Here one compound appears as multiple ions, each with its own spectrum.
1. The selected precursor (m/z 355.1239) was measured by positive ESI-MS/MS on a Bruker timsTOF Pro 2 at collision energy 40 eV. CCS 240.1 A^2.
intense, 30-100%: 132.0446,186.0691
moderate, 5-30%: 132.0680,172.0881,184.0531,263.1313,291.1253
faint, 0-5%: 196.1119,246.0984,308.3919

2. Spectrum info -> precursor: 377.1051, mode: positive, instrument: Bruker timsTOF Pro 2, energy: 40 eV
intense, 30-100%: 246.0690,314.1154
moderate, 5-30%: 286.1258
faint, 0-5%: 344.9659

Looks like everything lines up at 354.1166 from 355.1239 as [M+H]+; 354.1159 from 377.1051 as [M+Na]+ neutral.
{"formula": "C18H18N4O2S", "fragments": "from the [M+H]+ precursor, 291.1253 C17H15N4O+, 172.0881 C10H10N3+, 132.0446 C8H6NO+", "smiles": "Cc1c(C(=O)Nc2cccc(CS(C)=O)c2)cnn1-c1ccccn1"}
